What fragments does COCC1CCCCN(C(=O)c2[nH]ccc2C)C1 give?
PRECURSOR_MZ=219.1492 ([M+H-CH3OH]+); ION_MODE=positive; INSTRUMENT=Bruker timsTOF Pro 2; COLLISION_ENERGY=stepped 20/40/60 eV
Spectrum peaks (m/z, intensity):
80.0496;12(C5H6N+) 108.0445;100(C6H6NO+) 112.1131;12(C7H14N+) 219.1502;58(C13H19N2O+)
